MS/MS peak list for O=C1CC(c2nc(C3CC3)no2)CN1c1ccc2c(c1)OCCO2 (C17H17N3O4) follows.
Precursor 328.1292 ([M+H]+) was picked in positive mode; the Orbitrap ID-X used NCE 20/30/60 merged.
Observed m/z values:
68.049 58
136.052 78
160.039 64
162.055 87
164.071 765
177.042 223
188.071 101
190.086 66
216.066 298
218.081 272
244.061 476
328.129 999
